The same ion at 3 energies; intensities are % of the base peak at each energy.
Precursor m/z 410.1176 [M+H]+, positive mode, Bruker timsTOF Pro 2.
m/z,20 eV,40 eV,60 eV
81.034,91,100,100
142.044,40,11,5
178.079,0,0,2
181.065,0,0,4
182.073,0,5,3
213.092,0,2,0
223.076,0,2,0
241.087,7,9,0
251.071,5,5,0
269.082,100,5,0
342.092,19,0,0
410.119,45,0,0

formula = C21H19N3O4S
smiles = Cc1c(O)ccc2c(CSc3nnc(C4CC4)n3Cc3ccco3)cc(=O)oc12
